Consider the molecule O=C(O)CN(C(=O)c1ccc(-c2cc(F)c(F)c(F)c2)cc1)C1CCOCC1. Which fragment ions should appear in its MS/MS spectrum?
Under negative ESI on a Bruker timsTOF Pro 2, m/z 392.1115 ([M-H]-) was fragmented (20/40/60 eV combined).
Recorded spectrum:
207.043   100 (C12H6F3-)
261.041   2
262.085   2 (C15H11F3N-)
263.059   3
264.064   3 (C14H9F3NO-)
320.128   14 (C18H17F3NO-)
346.107   6 (C19H15F3NO2-)
348.123   10 (C19H17F3NO2-)
392.112   45 (C20H17F3NO4-)
Collision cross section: 197.4
